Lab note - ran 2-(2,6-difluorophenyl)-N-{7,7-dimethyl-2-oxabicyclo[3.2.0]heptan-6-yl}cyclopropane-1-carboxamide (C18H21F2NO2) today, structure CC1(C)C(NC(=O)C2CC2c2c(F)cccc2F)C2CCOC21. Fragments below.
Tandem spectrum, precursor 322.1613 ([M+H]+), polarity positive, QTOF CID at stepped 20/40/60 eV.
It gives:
125.0969 39
127.0362 63
133.0456 38
142.1233 18
153.0518 49
181.0467 93
198.0736 12
322.1625 100
CCS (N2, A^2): 172.9
